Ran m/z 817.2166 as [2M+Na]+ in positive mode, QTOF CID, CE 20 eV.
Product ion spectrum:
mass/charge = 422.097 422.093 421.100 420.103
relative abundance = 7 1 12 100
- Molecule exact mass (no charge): 397.1130
- Which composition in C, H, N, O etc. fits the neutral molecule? C17H23N3O4S2
- Ion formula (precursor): C34H46N6NaO8S4+
